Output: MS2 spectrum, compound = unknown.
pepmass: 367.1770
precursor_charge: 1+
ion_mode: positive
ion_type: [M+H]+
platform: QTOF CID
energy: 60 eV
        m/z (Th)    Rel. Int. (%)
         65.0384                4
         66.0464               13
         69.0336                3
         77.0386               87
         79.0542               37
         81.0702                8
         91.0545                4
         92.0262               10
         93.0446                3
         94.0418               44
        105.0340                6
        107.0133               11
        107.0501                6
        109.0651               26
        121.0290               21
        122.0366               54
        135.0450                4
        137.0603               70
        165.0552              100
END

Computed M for [M+H]+: 367.1770 - 1.0073 = 366.1697
66 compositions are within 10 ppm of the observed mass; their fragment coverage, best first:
C13H22N10OS -0.4 ppm, 100%
C20H22N4O3 +1.5 ppm, 100%
C17H23FN4O4 -1.7 ppm, 100%
C10H20F2N10O3 +2.5 ppm, 100%
C18H27N2O4P -3.1 ppm, 100%
Fragment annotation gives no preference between C20H22N4O3 and C13H22N10OS; C20H22N4O3 is the formula (+1.5 ppm, RDBE 12).
Proposed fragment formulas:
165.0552 C9H9O3+, loss of C11H14N4
137.0603 C8H9O2+, loss of C12H14N4O
121.0290 C7H5O2+, loss of C13H18N4O
109.0651 C7H9O+, loss of C13H14N4O2
79.0542 C6H7+, loss of C14H16N4O3
77.0386 C6H5+, loss of C14H18N4O3; phenyl
66.0464 C5H6+, loss of C15H17N4O3
Substructures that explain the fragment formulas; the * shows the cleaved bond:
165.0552 *C(=O)c1ccc(OC)c(OC)c1
137.0603 *c1ccc(OC)c(OC)c1
Record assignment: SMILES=COc1ccc(C(=O)N2CCC(c3nnc4ccccn34)CC2)cc1OC; formula=C20H22N4O3
